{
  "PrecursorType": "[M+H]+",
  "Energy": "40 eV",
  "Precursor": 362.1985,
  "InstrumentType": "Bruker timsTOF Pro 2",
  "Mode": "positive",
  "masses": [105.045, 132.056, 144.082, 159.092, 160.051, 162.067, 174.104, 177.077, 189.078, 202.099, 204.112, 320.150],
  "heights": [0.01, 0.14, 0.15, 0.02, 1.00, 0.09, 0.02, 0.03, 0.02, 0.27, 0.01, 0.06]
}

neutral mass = 361.1903
precursor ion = C21H24N5O+
formula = C21H23N5O
smiles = Cc1nc2c(cnn2C(C)C)cc1C(=O)NCCc1c[nH]c2ccccc12
name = N-[2-(1H-indol-3-yl)ethyl]-6-methyl-1-(propan-2-yl)-1H-pyrazolo[3,4-b]pyridine-5-carboxamide
